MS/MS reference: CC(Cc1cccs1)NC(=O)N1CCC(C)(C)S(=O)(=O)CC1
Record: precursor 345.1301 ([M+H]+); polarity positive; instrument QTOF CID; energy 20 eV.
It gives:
Strong (30-100%): 178.0901 [C7H16NO2S+]
Medium (5-30%): 122.0272 [C3H8NO2S+]
Weak (0-5%): 125.0424 [C7H9S+] 247.1116 [C10H19N2O3S+]
